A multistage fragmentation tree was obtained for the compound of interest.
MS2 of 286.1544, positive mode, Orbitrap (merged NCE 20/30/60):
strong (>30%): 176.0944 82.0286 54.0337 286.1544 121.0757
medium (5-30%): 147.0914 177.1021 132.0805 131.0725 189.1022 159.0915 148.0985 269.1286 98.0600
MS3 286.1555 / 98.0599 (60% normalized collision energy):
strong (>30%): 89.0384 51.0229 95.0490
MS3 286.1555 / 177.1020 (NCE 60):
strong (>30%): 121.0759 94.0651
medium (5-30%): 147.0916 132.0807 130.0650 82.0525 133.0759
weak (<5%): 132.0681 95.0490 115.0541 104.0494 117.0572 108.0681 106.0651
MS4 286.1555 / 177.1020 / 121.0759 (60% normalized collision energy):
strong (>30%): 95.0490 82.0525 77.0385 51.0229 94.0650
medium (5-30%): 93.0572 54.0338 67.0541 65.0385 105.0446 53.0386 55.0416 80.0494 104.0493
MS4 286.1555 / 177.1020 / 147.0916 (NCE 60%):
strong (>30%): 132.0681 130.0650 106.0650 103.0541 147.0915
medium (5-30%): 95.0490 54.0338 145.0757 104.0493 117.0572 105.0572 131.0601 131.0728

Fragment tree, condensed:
C16H20N3O2+, minus C11H12N2O gives C5H8NO+
C16H20N3O2+, minus C6H7NO gives C10H13N2O+, minus C3H4O gives C7H9N2+
C16H20N3O2+, minus C6H7NO gives C10H13N2O+, minus CH2O gives C9H11N2+
{"adduct": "[M+H]+", "formula": "C16H19N3O2", "smiles": "CCc1nocc1CNc1ccc2c(c1)CCCC(=O)N2"}
